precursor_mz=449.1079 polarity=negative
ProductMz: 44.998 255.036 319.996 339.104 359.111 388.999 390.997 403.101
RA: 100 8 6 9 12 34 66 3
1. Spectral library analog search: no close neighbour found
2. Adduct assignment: [M+HCOO]-
3. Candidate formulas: C19H15F3N4O3 (+0.2 ppm), C15H14F2N10S (+1.3 ppm), C10H22Cl2N8O5 (+1.7 ppm); 99 CHNOPSFCl formulas within 5 ppm
4. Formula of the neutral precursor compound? C19H15F3N4O3
5. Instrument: Orbitrap ID-X
6. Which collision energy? NCE 20
